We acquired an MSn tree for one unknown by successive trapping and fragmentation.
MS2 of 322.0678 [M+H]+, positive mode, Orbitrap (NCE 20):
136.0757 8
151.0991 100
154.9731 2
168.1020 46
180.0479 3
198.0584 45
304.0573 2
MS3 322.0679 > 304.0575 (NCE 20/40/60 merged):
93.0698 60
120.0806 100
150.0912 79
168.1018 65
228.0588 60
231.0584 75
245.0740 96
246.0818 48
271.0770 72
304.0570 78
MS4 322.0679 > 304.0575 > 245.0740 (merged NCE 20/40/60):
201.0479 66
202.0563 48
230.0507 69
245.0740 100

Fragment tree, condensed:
C14H16N3O2S2+ -(H2O)-> C14H14N3OS2+ -(CHNS)-> C13H13N2OS+
Which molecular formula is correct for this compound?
C14H15N3O2S2
2D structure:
COc1c(C)cnc(C[S+]([O-])c2nc3sccc3[nH]2)c1C
